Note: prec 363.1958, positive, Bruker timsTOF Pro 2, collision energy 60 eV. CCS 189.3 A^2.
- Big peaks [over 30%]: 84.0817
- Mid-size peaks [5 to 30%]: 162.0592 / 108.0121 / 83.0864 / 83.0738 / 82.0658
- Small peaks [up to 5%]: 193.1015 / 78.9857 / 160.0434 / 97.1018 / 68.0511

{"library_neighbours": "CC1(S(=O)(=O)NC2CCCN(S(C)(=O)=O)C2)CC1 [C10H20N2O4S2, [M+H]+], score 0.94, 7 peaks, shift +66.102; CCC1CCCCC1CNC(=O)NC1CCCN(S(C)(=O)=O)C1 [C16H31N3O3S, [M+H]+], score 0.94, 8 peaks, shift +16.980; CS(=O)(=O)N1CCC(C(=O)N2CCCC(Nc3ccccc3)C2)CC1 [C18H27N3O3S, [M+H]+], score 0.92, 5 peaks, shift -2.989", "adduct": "[M+H]+", "formula": "C16H30N2O5S", "diagnostic_ions": "84.0817 = tetrahydropyridinium (piperidine type)", "smiles": "CC(C)CC(C)(CC(=O)O)C(=O)N(C)C1CCN(S(C)(=O)=O)CC1"}
